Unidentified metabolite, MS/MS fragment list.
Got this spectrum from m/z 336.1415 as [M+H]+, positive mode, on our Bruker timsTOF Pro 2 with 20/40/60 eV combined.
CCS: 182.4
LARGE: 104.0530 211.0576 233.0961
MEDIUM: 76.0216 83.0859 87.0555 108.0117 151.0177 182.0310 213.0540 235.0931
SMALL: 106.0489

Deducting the [M+H]+ adduct from the precursor gives 336.1415 - 1.0073 = 335.1342 Da.
51 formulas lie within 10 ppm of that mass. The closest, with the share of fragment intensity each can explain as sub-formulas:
C13H22F5NOS 0.0 ppm, 77%
C11H19F2N7OS +0.7 ppm, 94%
C13H25N3O3S2 +1.5 ppm, 94%
C8H20F3N7O2S -2.7 ppm, 66%
C11H16F3N7O2 +7.4 ppm, 76%
Result: C13H25N3O3S2 (+1.5 ppm, RDBE 3). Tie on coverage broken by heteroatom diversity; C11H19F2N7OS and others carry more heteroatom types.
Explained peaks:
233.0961 C9H17N2O3S+, loss of C4H9NS
211.0576 C6H15N2O2S2+, loss of C7H11NO
108.0117 C2H6NO2S+, loss of C11H20N2OS
104.0530 C4H10NS+, loss of C9H16N2O3S
76.0216 C2H6NS+, loss of C11H20N2O3S
Candidate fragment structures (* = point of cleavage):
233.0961 *S(=O)(=O)CCNC(=O)NC1CCCCC1
211.0576 *NCCS(=O)(=O)N1CCSCC1
108.0117 *NCCS(*)(=O)=O
104.0530 *N1CCSCC1
Best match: C1CSCCN1S(=O)(=O)CCNC(=O)NC1CCCCC1 [C13H25N3O3S2]
